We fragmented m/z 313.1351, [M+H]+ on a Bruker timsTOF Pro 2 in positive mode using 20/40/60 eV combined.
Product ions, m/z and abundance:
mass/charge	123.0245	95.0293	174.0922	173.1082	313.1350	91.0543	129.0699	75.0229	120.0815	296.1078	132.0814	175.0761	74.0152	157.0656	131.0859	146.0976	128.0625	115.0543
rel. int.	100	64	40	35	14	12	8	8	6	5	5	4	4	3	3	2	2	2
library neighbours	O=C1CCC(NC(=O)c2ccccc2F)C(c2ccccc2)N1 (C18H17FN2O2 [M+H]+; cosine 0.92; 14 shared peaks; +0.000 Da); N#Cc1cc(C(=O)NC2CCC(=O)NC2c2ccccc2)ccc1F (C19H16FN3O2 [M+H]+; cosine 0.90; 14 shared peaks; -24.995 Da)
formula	C18H17FN2O2
precursor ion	C18H18FN2O2+
fragments	296.1078 C18H15FNO2+, 129.0699 C10H9+, 123.0245 C7H4FO+, 95.0293 C6H4F+, 91.0543 C7H7+, 75.0229 C6H3+, 74.0152 C6H2+
groups	amide; lactam; benzene ring; aryl fluoride
smiles	O=C1CCC(NC(=O)c2cccc(F)c2)C(c2ccccc2)N1
